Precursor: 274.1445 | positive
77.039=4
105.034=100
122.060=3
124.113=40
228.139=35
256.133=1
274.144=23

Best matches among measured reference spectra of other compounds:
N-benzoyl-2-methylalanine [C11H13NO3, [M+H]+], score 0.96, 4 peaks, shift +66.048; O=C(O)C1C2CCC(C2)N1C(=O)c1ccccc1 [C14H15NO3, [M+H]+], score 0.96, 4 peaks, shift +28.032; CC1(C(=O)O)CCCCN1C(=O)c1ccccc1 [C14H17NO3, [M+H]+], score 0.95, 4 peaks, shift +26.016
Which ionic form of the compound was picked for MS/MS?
[M+H]+
Anyone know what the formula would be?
C16H19NO3
Determine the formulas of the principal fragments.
228.139 C15H18NO+, 124.113 C8H14N+, 105.034 C7H5O+
NEUTRAL_LOSSES:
CH2O2 (formic acid (or H2O + CO)) to 228.139
Notable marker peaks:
105.034 = benzoyl, 77.039 = phenyl
Rings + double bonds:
8
In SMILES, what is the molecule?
O=C(O)C1CC2CCCCC2N1C(=O)c1ccccc1
MS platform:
Bruker timsTOF Pro 2
Collision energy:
20 eV
CCS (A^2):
160.0
